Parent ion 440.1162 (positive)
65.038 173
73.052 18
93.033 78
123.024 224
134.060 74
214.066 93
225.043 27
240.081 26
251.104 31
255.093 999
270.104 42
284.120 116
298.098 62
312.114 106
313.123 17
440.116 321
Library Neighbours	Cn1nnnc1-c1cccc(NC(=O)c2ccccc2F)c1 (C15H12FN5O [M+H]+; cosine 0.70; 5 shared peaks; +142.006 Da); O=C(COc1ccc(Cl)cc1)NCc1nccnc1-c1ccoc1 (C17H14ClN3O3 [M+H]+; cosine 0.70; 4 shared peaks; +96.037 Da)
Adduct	[M+H]+
Neutral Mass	439.1099
Formula	C23H19ClFN3O3
Smiles	CC(=NNC(=O)COc1ccccc1Cl)c1ccc(NC(=O)c2cccc(F)c2)cc1
Instrument	Orbitrap ID-X
Collision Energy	stepped or merged NCE 20/30/60
